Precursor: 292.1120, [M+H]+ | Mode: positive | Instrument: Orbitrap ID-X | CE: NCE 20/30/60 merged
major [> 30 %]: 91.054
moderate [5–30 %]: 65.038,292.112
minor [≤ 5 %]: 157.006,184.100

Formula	C14H17N3O2S
Smiles	CN(C)S(=O)(=O)c1ccc(NCc2ccccc2)nc1
